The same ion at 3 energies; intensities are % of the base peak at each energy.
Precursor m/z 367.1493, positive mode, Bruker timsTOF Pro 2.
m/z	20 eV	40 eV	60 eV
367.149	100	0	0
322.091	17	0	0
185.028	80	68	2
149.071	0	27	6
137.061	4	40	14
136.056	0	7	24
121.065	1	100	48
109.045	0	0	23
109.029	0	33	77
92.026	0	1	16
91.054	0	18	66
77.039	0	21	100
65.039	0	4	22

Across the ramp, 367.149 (C18H24FN2O3S+) is the base peak at the low end and 77.039 (C6H5+) at the high end.
Ionized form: [M+H]+. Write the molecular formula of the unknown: C18H23FN2O3S. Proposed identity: N-[2-(dimethylamino)-2-(3-fluorophenyl)ethyl]-4-ethoxybenzene-1-sulfonamide. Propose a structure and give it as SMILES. CCOc1ccc(S(=O)(=O)NCC(c2cccc(F)c2)N(C)C)cc1.
